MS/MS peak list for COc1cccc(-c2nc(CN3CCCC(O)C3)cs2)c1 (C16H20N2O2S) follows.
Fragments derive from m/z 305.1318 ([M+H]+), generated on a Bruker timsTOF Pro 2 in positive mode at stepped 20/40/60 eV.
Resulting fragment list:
strong (>30%): 134.060 204.048 [C11H10NOS+] 305.132 [C16H21N2O2S+]
medium (5-30%): 70.995 206.048 287.122 [C16H19N2OS+]
weak (<5%): 84.081 [C5H10N+] 114.092 [C6H12NO+] 119.037
CCS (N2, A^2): 174.5
